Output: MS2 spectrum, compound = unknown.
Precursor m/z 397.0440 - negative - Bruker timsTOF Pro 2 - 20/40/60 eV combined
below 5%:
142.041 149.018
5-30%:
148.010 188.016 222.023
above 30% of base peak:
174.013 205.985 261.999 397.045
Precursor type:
[M-H]-
Formula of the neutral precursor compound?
C18H14N4O3S2
Which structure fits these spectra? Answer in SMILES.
O=C(CSc1nnc2sc3ccccc3n12)NCc1ccc2c(c1)OCO2
